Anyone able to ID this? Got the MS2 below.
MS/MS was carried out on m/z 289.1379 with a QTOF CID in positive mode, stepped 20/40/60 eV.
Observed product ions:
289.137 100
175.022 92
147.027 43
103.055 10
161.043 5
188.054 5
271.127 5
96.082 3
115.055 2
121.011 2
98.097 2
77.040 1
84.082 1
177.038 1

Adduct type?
[M+H]+
Neutral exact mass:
288.1296
Give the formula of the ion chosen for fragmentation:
C16H21N2OS+
Assigned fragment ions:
271.127 C16H19N2S+; 188.054 C11H10NS+; 175.022 C10H7OS+; 147.027 C9H7S+; 96.082 C6H10N+
Any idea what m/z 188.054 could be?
C11H10NS+
What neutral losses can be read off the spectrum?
H2O (water) to 271.127
Proposed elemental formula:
C16H20N2OS
Q: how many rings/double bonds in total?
8
Which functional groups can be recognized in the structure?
amide; tertiary amine; benzene ring; pyrrolidine; thiophene
Connectivity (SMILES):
c1c(C(=O)NCC2CCN(C)C2)sc2c(C)cccc12
